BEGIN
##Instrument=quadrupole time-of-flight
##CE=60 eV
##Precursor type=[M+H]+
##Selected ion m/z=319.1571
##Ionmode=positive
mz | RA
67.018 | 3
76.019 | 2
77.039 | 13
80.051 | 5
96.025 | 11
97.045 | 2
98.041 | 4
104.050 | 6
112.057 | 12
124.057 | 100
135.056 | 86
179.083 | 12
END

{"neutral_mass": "318.1492", "formula": "C16H19FN4O2", "groups": "amide; pyridine; pyrazole; aryl fluoride", "smiles": "c1(C(=O)NCCc2ncccc2F)n[nH]c2c1CC(C)OC2C", "name": "rac-(5R,7S)-N-[2-(3-fluoropyridin-2-yl)ethyl]-5,7-dimethyl-1H,4H,5H,7H-pyrano[3,4-c]pyrazole-3-carboxamide"}
